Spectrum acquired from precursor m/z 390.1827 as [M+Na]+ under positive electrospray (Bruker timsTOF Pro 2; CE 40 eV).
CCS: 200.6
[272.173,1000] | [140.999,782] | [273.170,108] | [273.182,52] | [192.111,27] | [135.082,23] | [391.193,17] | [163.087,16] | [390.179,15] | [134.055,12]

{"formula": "C18H29N3O3S", "smiles": "Cc1cc(NC(=O)CCCC2CCCCC2)n(C2CCS(=O)(=O)C2)n1"}
